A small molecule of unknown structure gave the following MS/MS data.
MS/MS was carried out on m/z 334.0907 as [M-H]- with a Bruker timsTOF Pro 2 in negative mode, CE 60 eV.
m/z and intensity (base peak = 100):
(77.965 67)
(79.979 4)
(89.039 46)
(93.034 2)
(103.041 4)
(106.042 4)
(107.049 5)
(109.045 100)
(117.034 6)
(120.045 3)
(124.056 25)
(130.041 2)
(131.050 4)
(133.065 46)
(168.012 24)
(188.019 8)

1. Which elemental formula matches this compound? C17H18FNO3S
2. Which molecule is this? N-[(3,4-dihydro-2H-1-benzopyran-4-yl)methyl]-2-fluoro-4-methylbenzene-1-sulfonamide
3. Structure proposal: Cc1ccc(S(=O)(=O)NCC2CCOc3ccccc32)c(F)c1
